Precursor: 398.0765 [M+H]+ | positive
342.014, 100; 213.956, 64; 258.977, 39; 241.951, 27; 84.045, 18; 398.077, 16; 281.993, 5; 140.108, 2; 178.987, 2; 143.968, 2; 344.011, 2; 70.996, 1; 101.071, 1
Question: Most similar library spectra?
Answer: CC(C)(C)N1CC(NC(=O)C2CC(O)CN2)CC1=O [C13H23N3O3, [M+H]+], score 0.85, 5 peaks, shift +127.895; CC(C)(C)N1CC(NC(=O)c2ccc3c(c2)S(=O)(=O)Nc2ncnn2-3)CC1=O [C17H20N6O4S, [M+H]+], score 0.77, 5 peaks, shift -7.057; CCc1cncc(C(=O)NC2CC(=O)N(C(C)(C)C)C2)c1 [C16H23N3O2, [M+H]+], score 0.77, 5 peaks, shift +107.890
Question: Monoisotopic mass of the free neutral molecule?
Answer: 397.0685
Question: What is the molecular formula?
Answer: C17H20ClN3O2S2
Question: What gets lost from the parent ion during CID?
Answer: C4H8 (butene) to 342.014
Question: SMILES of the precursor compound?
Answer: CC(C)(C)N1CC(NC(=O)Cc2csc(-c3ccc(Cl)s3)n2)CC1=O
Question: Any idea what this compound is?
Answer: N-(1-tert-butyl-5-oxopyrrolidin-3-yl)-2-[2-(5-chlorothiophen-2-yl)-1,3-thiazol-4-yl]acetamide
Question: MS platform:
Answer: Bruker timsTOF Pro 2
Question: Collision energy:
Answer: 20/40/60 eV combined
Question: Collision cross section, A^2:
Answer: 200.1
